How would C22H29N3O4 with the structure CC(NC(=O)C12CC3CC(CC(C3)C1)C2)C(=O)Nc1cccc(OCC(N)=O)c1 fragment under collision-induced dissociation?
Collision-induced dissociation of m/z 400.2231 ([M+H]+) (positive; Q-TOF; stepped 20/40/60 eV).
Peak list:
#mass/charge|Intensity|assignment
135.118|1000|C10H15+
234.149|603|C14H20NO2+
206.154|122|C13H20NO+
163.113|65|C11H15O+
CCS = 282.7
